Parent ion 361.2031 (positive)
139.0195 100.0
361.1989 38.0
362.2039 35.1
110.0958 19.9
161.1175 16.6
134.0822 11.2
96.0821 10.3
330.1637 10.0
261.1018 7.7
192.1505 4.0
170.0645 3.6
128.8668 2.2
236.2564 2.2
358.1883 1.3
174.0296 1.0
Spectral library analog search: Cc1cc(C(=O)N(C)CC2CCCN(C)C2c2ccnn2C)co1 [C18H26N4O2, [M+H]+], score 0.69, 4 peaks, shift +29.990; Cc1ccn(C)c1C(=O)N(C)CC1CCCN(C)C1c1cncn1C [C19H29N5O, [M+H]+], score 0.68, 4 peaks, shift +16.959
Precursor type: [M+H]+
What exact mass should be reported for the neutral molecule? 360.1962
Best-fit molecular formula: C19H25FN4O2
Which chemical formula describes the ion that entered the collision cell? C19H26FN4O2+
Give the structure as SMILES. CN(CC1CCCN(C)C1c1ccnn1C)C(=O)c1ccc(O)cc1F
MS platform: Bruker timsTOF Pro 2
Energy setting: 20/40/60 eV combined
CCS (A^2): 204.2
